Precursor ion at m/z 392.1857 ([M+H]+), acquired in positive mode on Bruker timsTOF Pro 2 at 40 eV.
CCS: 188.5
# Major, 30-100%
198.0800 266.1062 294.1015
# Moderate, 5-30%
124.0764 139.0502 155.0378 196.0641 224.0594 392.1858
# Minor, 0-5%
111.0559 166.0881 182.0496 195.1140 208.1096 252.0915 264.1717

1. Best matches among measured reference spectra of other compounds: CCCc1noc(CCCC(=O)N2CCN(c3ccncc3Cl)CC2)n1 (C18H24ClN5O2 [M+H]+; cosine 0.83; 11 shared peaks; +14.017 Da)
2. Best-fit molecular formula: C19H26ClN5O2
3. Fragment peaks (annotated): 266.1062 C13H17ClN3O+; 198.0800 C9H13ClN3+; 196.0641 C9H11ClN3+; 155.0378 C7H8ClN2+; 124.0764 C7H10NO+
4. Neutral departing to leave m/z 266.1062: C6H10N2O
5. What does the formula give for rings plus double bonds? 9
6. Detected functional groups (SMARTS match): amide; pyridine; piperazine; aryl chloride
7. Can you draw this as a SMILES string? CC(C)(C)c1noc(CCCC(=O)N2CCN(c3ccncc3Cl)CC2)n1
